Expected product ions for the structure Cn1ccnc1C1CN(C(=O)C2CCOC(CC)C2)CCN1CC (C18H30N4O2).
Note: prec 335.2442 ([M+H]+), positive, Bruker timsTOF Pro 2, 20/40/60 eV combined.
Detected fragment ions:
 Product m/z       Height          ion
--------------------------------------
     83.0607         1000      C4H7N2+
     84.0810          127      C5H10N+
     95.0860           93       C7H11+
     97.0767           51      C5H9N2+
    111.0924           44     C6H11N2+
    112.1002          160     C6H12N2+
    113.1081          617     C6H13N2+
    141.0918          129     C8H13O2+
    235.1802           28   C14H23N2O+
    253.1914          910  C14H25N2O2+
    335.2445          676  C18H31N4O2+
CCS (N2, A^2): 180.9
